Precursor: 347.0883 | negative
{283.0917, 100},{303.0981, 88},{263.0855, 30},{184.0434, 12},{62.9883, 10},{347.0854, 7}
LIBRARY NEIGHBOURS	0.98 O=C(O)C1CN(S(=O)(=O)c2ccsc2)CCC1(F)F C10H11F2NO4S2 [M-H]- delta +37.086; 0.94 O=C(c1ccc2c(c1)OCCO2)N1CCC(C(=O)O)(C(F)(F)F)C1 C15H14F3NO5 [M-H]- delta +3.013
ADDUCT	[M-H]-
FORMULA	C14H18F2N2O4S
SMILES	CN(C)c1cccc(S(=O)(=O)N2CCC(F)(F)C(C(=O)O)C2)c1
INSTRUMENT	Orbitrap ID-X
COLLISION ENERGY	NCE 20%
